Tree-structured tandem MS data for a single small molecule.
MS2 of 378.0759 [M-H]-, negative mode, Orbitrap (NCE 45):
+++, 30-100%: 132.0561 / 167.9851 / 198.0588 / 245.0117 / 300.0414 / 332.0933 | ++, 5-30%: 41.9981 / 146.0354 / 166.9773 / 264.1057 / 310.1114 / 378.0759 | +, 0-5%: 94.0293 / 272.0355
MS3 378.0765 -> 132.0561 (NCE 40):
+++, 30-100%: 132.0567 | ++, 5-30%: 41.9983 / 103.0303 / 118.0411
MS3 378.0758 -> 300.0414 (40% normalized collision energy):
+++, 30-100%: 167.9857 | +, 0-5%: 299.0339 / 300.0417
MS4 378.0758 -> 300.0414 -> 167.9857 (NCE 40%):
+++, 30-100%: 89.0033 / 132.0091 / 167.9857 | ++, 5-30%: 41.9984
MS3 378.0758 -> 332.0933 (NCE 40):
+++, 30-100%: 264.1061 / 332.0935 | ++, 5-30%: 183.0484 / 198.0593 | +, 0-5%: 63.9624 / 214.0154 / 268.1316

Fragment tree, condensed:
C19H13ClN5O2- -(C12H7ClN2O2)-> C7H6N3-
C19H13ClN5O2- -(C5H4N)-> C14H9ClN4O2- -(C7H6N3)-> C7H3ClNO2-
Q: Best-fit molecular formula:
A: C19H14ClN5O2
Q: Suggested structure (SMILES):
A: Cc1[nH]nc2ncc(C(=O)Nc3ccc(Oc4ccncc4)c(Cl)c3)cc12
